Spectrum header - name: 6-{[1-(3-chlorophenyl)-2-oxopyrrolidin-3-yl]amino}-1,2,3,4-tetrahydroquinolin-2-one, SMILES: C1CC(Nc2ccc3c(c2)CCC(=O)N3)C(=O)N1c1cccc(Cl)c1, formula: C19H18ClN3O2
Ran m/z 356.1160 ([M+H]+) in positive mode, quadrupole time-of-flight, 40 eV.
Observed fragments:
strong (>30%): 162.079
medium (5-30%): 133.076 134.084 140.027 189.103
weak (<5%): 107.074
